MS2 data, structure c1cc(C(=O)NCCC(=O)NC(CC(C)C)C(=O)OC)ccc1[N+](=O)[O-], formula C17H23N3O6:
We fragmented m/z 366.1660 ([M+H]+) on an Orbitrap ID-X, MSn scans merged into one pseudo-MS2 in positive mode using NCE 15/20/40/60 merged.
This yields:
MAJOR [above 30% of base peak] at m/z 86.0963 [C5H12N+],146.1175 [C7H16NO2+],150.0184 [C7H4NO3+],221.0557 [C10H9N2O4+].
MODERATE [5-30%] at m/z 44.0495 [C2H6N+],55.0177 [C3H3O+],92.0256 [C6H4O+],104.0256 [C7H4O+],179.0451 [C8H7N2O3+],306.1454 [C15H20N3O4+],334.1402 [C16H20N3O5+],366.1661 [C17H24N3O6+].
